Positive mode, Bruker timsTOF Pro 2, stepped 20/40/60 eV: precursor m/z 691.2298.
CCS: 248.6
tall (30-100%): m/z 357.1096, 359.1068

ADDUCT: [2M+Na]+
FORMULA: C16H19ClN4O2
